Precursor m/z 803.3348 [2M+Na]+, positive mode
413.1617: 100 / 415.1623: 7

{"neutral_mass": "390.1726", "formula": "C19H26N4O3S", "instrument": "Bruker timsTOF Pro 2", "collision_energy": "20 eV", "ccs": "286.1"}
